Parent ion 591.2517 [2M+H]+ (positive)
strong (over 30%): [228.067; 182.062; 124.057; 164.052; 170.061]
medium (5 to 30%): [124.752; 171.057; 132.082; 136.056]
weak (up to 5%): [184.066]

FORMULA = C15H18FNO4
PRECURSOR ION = C30H37F2N2O8+
FRAGMENTS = 228.067 C10H11FNO4+, 170.061 C8H9FNO2+
GROUPS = carboxylic acid, amide, benzene ring, aryl fluoride
SMILES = O=C(O)Cc1ccc(NC(=O)COC2CCCC2)cc1F
INSTRUMENT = Bruker timsTOF Pro 2
COLLISION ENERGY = 60 eV
CCS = 236.5
